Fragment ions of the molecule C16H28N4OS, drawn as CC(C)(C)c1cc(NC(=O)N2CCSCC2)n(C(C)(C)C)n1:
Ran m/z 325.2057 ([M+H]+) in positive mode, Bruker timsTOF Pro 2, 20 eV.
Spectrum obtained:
- intense [over 30%]: 269.144 [C12H21N4OS+]
- moderate [5 to 30%]: 104.053 [C4H10NS+]	166.098 [C8H12N3O+]
- faint [up to 5%]: 325.206 [C16H29N4OS+]
